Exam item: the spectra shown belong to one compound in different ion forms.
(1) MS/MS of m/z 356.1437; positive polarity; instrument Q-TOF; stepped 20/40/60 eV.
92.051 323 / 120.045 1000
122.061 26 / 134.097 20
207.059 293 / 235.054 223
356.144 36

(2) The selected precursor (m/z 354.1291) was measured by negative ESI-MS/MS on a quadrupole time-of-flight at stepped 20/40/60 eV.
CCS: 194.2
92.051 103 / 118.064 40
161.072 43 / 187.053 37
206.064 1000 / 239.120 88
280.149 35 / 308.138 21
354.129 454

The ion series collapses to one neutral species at 355.1364 from 356.1437 as [M+H]+, 355.1364 from 354.1291 as [M-H]-.
Formula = C19H21N3O2S
Fragments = from the [M+H]+ precursor, 207.059 C10H11N2OS+; 120.045 C7H6NO+; 92.051 C6H6N+
Name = N-(3,4-dimethylphenyl)-3-(6-methylpyridine-3-carbonyl)-1,3-thiazolidine-4-carboxamide
Smiles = Cc1ccc(C(=O)N2CSCC2C(=O)Nc2ccc(C)c(C)c2)cn1
